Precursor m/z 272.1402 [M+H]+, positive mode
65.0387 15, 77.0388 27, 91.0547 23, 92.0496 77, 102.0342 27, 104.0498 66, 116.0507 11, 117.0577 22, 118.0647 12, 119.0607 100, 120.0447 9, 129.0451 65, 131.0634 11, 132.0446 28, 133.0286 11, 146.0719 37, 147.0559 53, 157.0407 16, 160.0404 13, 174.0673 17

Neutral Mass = 271.1321
Candidate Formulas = C15H17N3O2 (+3.1 ppm), C12H21ClF3N (+5.4 ppm), C7H22ClN7S (-6.2 ppm), C11H23ClFNO3 (-7.8 ppm), C10H17F4N3O (+7.9 ppm); 18 CHNOPSFCl formulas within 10 ppm
Formula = C15H17N3O2
Fragments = 146.0719 C8H8N3+; 119.0607 C7H7N2+; 77.0388 C6H5+
Smiles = Nc1[nH]nc(C2CCCC2)c1-c1ccc2c(c1)OCO2
Instrument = Bruker timsTOF Pro 2
Collision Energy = 60 eV
Ccs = 167.0
